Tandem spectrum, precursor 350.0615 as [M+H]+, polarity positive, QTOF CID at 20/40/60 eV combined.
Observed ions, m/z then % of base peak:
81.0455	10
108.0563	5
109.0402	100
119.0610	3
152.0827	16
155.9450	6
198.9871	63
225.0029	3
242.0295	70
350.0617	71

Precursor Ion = C14H17BrN5O+
Fragments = 242.0295 C9H13BrN3+, 198.9871 C7H8BrN2+, 152.0827 C7H10N3O+, 109.0402 C5H5N2O+, 81.0455 C4H5N2+
Formula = C14H16BrN5O
Rdbe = 9
Smiles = Cc1nc(C(=O)N2CCN(c3ccc(Br)cn3)CC2)c[nH]1
